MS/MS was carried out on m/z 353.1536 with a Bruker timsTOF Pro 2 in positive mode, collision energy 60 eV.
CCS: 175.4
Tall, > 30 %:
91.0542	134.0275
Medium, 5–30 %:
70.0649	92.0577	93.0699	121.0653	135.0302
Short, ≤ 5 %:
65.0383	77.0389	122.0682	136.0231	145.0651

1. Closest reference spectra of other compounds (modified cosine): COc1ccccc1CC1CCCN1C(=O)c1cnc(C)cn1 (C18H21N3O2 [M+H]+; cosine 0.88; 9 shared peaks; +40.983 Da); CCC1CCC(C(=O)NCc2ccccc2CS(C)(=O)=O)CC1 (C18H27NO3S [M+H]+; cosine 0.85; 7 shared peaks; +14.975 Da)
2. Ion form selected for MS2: [M+H]+
3. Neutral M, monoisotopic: 352.1457
4. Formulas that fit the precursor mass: C17H24N2O4S (+1.8 ppm), C14H22F2N2O6 (+4.9 ppm), C17H25ClN4S (-7.2 ppm); 70 CHNOPSFCl formulas within 10 ppm
5. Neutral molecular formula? C17H24N2O4S
6. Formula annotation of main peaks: 134.0275 C4H8NO2S+; 121.0653 C8H9O+; 91.0542 C7H7+
7. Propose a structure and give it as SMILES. C(C(=O)N1CCCC1Cc1ccccc1OC)N1CCCS1(=O)=O
